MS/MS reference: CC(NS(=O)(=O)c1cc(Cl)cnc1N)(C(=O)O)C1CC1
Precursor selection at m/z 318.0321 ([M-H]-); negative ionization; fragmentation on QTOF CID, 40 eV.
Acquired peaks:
77.9659	21	NO2S-
127.0066	431	C5H4ClN2-
127.9904	35
142.0176	41
142.9936	64
190.9689	104	C5H4ClN2O2S-
205.9800	999	C5H5ClN3O2S-
CCS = 162.8
